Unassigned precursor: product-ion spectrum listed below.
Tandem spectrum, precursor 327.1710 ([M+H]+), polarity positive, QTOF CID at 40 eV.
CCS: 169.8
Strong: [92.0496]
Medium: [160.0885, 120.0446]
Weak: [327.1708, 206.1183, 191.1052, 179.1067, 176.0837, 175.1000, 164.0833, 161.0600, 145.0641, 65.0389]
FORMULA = C19H22N2O3
SMILES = COc1cc2c(cc1OC)CCN(C(=O)c1cccc(C)n1)CC2
NAME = 7,8-dimethoxy-3-(6-methylpyridine-2-carbonyl)-2,3,4,5-tetrahydro-1H-3-benzazepine
